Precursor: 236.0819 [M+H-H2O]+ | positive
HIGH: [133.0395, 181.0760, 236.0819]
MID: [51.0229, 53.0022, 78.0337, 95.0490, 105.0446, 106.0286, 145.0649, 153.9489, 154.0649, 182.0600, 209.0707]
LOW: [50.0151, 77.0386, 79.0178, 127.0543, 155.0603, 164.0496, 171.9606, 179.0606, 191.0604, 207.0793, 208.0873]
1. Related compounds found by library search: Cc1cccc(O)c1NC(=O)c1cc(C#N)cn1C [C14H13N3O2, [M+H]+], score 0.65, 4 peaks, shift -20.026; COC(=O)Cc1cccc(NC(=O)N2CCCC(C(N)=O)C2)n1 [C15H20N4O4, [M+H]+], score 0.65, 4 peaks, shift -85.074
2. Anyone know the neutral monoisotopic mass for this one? 253.0851
3. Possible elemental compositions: C14H11N3O2 (+0.2 ppm), C6H13ClFN7O (-0.9 ppm), C9H12ClN7 (+3.6 ppm); 8 CHNOPSFCl formulas within 5 ppm
4. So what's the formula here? C14H11N3O2
5. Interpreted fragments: 208.0873 C13H10N3+; 207.0793 C13H9N3+; 78.0337 C5H4N+; 77.0386 C6H5+; 51.0229 C4H3+
6. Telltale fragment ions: 77.0386 = phenyl
7. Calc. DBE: 11
8. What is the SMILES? O=C(O)c1c[nH]cc1-c1cnn(-c2ccccc2)c1
9. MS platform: Orbitrap ID-X, MSn scans merged into one pseudo-MS2
10. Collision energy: stepped or merged NCE 20/40/45/60
